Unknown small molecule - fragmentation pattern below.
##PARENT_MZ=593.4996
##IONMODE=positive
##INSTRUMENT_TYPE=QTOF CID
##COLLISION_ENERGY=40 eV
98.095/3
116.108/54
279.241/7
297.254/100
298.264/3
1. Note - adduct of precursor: [2M+H]+
2. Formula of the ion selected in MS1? C34H65N4O4+
3. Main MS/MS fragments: 297.254 C17H33N2O2+, 116.108 C6H14NO+
4. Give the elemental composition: C17H32N2O2
5. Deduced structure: CC(C)CC1(CNC(=O)N(C)CC2CC(O)C2)CCCC1
